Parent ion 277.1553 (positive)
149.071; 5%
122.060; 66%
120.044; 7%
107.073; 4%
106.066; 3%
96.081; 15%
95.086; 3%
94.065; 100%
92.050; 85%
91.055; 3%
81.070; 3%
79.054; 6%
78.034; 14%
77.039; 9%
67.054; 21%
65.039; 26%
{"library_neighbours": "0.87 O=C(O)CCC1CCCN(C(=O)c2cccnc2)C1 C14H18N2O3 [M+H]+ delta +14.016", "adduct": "[M+H]+", "neutral_mass": "276.1474", "formula": "C15H20N2O3", "smiles": "Cc1cncc(C(=O)N2CCCC(CCC(=O)O)C2)c1", "instrument": "Bruker timsTOF Pro 2", "collision_energy": "60 eV", "ccs": "164.0"}
